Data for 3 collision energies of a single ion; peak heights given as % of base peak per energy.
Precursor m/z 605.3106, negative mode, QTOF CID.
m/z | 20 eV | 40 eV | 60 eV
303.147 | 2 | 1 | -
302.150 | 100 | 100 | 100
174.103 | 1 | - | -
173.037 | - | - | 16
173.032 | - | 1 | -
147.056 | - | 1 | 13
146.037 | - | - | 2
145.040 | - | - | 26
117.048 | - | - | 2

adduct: [2M-H]-
fragments: 302.150 C16H20N3O3-; 173.037 C9H5N2O2-; 147.056 C8H7N2O-; 145.040 C8H5N2O-
formula: C16H21N3O3
smiles: O=C(Cn1c(=O)[nH]c2ccccc21)NC1CCC(CO)CC1
